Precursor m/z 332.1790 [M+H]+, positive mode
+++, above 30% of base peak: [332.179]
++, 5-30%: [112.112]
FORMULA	C18H25N3OS
RDBE	8
SMILES	CC1CCN(CC(=O)Nc2sc3c(c2C#N)C(C)CCC3)CC1
INSTRUMENT	Orbitrap ID-X
COLLISION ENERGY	20% (normalized)
